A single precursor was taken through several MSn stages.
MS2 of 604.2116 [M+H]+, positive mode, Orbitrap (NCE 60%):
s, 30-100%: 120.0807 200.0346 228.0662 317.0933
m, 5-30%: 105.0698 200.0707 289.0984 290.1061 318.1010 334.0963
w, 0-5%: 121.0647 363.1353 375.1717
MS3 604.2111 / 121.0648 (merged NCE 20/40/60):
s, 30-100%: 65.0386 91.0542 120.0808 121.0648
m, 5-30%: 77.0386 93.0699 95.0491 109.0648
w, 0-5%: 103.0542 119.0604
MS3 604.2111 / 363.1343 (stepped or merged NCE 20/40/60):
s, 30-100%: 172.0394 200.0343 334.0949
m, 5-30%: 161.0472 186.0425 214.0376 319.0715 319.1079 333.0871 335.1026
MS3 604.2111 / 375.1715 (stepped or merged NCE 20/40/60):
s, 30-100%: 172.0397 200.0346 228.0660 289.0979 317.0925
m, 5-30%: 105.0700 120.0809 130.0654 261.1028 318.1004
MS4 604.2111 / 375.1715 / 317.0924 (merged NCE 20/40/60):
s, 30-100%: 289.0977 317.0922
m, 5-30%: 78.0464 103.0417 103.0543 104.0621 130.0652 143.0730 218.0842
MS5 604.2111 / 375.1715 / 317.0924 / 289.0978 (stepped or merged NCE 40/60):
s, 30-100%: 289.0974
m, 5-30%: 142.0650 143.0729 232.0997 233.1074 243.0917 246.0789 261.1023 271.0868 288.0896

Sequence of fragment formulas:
C32H34N3O7S+, minus C24H25N3O6S gives C8H9O+
C32H34N3O7S+, minus C9H11NO4S gives C23H23N2O3+, minus C4H10 gives C19H13N2O3+, minus CO gives C18H13N2O2+
{"formula": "C32H33N3O7S", "smiles": "CCOc1c2c(c(OCC)c3ncccc13)CN(c1ccc(CS(=O)(=O)NC(=O)Cc3ccccc3OC)cc1C)C2=O"}
